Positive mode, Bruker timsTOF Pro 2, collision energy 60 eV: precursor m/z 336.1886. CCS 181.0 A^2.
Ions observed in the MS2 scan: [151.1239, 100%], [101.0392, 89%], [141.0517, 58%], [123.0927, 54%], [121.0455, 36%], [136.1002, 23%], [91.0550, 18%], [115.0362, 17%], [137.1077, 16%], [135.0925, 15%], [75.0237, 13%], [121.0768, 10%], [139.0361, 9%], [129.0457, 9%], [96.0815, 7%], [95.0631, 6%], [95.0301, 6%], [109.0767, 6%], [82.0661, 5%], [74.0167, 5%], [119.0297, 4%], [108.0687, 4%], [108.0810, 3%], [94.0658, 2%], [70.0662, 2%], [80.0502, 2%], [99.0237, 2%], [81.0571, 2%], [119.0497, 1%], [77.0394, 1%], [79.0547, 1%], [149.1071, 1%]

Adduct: [M+H]+
Neutral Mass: 335.1809
Formula: C18H23F2N3O
Groups: amide; benzene ring; pyrazole; aryl fluoride
Smiles: c1(F)c(F)cccc1C(C)NC(=O)Cc1c(CC)nn(C)c1CC
